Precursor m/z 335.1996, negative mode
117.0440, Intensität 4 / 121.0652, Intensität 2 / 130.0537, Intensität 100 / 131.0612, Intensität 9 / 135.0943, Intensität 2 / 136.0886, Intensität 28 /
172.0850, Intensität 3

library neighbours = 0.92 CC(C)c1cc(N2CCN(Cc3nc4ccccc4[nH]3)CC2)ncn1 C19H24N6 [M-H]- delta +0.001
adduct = [M-H]-
candidate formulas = C19H24N6 (+1.9 ppm), C23H28O2 (-6.1 ppm), C12H29N6O3P (+8.9 ppm), C20H29FO3 (-9.5 ppm); 26 CHNOPSFCl formulas within 10 ppm
formula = C19H24N6
smiles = CCc1nc(C)cc(N2CCN(Cc3nc4ccccc4[nH]3)CC2)n1
instrument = Bruker timsTOF Pro 2
collision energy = 60 eV
ccs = 195.2
